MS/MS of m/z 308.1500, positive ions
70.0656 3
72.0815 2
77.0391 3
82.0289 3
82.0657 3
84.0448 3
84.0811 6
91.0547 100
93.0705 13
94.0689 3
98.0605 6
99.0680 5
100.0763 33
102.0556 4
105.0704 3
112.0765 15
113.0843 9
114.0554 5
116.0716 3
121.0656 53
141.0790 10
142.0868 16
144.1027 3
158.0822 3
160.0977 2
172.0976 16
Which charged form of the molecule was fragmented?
[M+H]+
Formulas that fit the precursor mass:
C16H21NO5 (+2.4 ppm), C11H22ClF4N3 (-3.6 ppm), C10H22N5O4P (+5.8 ppm); 23 CHNOPSFCl formulas within 10 ppm
Molecular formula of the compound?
C16H21NO5
Precursor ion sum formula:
C16H22NO5+
Which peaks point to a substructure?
100.0763 = methylene-morpholinium
Substructure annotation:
ester, amide, methoxy, benzene ring, morpholine
Canonical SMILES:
COC(=O)C1CN(C(=O)COc2ccccc2C)CC(C)O1
Instrument:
Bruker timsTOF Pro 2
Energy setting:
40 eV
